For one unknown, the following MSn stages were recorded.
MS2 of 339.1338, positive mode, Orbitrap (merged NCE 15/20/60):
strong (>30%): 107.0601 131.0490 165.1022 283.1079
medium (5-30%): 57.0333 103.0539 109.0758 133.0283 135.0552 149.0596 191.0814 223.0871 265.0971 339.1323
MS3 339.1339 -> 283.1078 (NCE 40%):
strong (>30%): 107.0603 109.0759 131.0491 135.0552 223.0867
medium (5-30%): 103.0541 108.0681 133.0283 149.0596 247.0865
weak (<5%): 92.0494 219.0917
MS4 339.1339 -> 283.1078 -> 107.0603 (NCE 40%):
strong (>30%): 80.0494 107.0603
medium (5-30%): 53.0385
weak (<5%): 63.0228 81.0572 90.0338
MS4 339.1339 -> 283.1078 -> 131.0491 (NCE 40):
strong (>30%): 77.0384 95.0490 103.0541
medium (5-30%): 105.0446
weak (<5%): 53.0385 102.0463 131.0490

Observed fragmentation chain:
C19H19N2O4+ -(C3H4O)-> C16H15N2O3+ -(C10H8O3)-> C6H7N2+
C19H19N2O4+ -(C3H4O)-> C16H15N2O3+ -(C7H8N2O2)-> C9H7O+
Adduct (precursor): [M+H]+
So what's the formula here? C19H18N2O4
Give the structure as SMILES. c1cc(NC(=O)CC)ccc1NC(=O)CC1OC(=O)c2ccccc21
